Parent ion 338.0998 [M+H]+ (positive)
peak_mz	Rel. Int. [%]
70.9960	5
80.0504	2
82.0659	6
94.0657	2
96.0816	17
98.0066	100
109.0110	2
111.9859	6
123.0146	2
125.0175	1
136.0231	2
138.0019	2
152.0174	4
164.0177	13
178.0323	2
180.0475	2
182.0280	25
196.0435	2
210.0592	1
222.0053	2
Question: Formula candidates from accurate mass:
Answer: C9H18F3N3O5S (+1.8 ppm), C15H19N3O2S2 (+1.9 ppm), C14H15N3O7 (+4.5 ppm); 82 CHNOPSFCl formulas within 10 ppm
Question: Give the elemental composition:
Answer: C15H19N3O2S2
Question: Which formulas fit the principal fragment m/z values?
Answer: 182.0280 C8H8NO2S+; 164.0177 C8H6NOS+; 111.9859 C4H2NOS+; 98.0066 C4H4NS+; 96.0816 C6H10N+
Question: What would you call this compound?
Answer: ethyl 2-{1-[(1,3-thiazol-5-yl)methyl]piperidin-4-yl}-1,3-thiazole-4-carboxylate
Question: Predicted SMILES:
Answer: CCOC(=O)c1csc(C2CCN(Cc3cncs3)CC2)n1
Question: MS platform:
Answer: Bruker timsTOF Pro 2
Question: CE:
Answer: 60 eV
Question: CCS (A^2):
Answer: 175.8
